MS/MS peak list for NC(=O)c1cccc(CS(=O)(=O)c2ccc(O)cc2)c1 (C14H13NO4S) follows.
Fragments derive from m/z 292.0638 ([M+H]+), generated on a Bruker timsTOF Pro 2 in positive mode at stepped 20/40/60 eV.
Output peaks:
#m/e|int
77.0394|13
78.0368|4
79.0550|11
89.0394|3
90.0470|4
91.0548|4
106.0657|26
107.0497|2
116.0500|4
118.0420|3
133.0290|5
134.0606|100
141.0012|3
152.0711|7
275.0380|23
CCS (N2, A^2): 171.4
